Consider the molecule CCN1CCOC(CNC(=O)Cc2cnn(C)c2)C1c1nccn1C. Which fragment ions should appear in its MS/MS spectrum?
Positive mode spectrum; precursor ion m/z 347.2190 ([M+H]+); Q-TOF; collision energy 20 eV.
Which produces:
# peak_mz;I(rel);Annotation
83.0603;7;C4H7N2+
126.0918;100;C7H12NO+
265.1661;20;C13H21N4O2+
347.2194;21;C17H27N6O2+
Collision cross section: 178.9
